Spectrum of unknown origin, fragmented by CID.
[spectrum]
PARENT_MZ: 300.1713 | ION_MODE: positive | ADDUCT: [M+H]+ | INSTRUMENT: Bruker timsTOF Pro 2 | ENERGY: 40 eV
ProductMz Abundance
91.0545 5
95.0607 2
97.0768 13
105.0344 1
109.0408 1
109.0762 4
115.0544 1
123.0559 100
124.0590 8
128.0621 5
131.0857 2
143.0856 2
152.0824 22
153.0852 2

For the [M+H]+ case the neutral comes to 300.1713 - 1.0073 = 299.1640 Da.
22 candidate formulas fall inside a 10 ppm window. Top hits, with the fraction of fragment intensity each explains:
C14H22FN3O3 -1.7 ppm, 92%
C17H21N3O2 +2.2 ppm, 93%
C12H22ClN7 +5.0 ppm, 89%
C10H18FN9O +7.3 ppm, 93%
Fragment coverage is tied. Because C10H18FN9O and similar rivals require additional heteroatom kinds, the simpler C17H21N3O2 is chosen (+2.2 ppm; RDBE 9).
Given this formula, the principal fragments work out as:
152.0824 C7H10N3O+, loss of C10H12O
128.0621 C10H8+, loss of C7H14N3O2
123.0559 C6H7N2O+, loss of C11H15NO
97.0768 C5H9N2+, loss of C12H13NO2
91.0545 C7H7+, loss of C10H15N3O2; benzyl/tropylium
Structure: Cc1cc(C(=O)NCC2CCOC2c2ccccc2)n(C)n1 (C17H21N3O2).
